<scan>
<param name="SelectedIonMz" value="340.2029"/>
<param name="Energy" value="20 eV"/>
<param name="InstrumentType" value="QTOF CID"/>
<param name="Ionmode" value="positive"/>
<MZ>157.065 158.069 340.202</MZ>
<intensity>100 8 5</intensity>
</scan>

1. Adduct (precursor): [M+H]+
2. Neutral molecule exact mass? 339.1947
3. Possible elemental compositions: C18H30NO3P (-2.1 ppm), C20H25N3O2 (+2.8 ppm), C12H29N5O4S (+4.7 ppm), C15H31FNO4P (-5.5 ppm); 29 CHNOPSFCl formulas within 10 ppm
4. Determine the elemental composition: C20H25N3O2
5. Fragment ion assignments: 157.065 C11H9O+
6. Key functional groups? tertiary amine; urea; benzene ring; pyrrolidine; furan
7. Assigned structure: O=C(NC(c1ccccc1)c1ccco1)N1CCC(N2CCCC2)C1
8. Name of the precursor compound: N-[(furan-2-yl)(phenyl)methyl]-[1,3'-bipyrrolidine]-1'-carboxamide
